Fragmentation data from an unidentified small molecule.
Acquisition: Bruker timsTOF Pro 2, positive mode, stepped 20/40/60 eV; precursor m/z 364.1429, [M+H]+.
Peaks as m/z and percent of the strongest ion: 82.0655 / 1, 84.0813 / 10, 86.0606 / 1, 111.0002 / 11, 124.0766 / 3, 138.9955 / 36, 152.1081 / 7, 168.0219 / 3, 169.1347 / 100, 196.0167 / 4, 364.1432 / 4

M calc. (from [M+H]+): 364.1429 - 1.0073 = 363.1356 Da
Elemental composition C18H22ClN3O3 (+1.8 ppm, RDBE 9), picked from 87 formulas within 10 ppm.
Sub-formulas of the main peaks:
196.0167 C9H7ClNO2+, loss of C9H16N2O
169.1347 C9H17N2O+, loss of C9H6ClNO2
152.1081 C9H14NO+, loss of C9H9ClN2O2
138.9955 C7H4ClO+, loss of C11H19N3O2
124.0766 C7H10NO+, loss of C11H13ClN2O2
111.0002 C6H4Cl+, loss of C12H19N3O3
84.0813 C5H10N+, loss of C13H13ClN2O3; tetrahydropyridinium (piperidine type)
Fragment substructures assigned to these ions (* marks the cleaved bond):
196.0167 *C(=O)CNC(=O)c1cccc(Cl)c1
169.1347 *N1CCC(N2CCCC2=O)CC1
152.1081 *CCC(CC*)N1CCCC1=O
138.9955 *C(=O)c1cccc(Cl)c1
Record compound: 3-chloro-N-{2-oxo-2-[4-(2-oxopyrrolidin-1-yl)piperidin-1-yl]ethyl}benzamide [C18H22ClN3O3] c1ccc(C(=O)NCC(=O)N2CCC(N3CCCC3=O)CC2)cc1Cl
